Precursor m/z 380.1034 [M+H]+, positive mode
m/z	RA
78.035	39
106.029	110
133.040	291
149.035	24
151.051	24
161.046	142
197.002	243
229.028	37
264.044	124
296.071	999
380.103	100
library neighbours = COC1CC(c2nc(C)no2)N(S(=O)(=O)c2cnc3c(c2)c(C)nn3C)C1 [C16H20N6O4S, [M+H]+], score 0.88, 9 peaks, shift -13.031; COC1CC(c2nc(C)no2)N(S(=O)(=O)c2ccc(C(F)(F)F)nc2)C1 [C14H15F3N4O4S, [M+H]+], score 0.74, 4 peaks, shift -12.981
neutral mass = 379.0950
formula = C15H17N5O5S
smiles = c1(S(=O)(=O)N2CC(OC)CC2c2nc(C)no2)cnc2onc(C)c2c1
instrument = Bruker timsTOF Pro 2
collision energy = 20/40/60 eV combined
ccs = 183.1
